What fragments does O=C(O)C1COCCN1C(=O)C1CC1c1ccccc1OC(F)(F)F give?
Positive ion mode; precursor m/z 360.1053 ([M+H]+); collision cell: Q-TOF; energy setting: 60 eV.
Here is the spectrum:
intense (30-100%):
115.055
moderate (5-30%):
86.061 [C4H8NO+], 125.039 [C7H6FO+], 133.045, 143.050, 144.057 [C10H8O+], 145.045 [C7H7F2O+], 211.038 [C11H6F3O+]
faint (0-5%):
89.039, 109.046, 135.061, 142.042 [C10H6O+]
CCS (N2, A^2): 173.1
